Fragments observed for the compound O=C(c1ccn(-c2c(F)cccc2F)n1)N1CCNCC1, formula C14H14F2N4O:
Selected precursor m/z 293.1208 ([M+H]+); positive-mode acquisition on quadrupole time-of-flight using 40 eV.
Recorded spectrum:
**over 30%** 207.037 [C10H5F2N2O+]
**5 to 30%** 152.031; 179.042 [C9H5F2N2+]; 206.053 [C10H6F2N3+]
**up to 5%** 113.020 [C6H3F2+]; 139.023
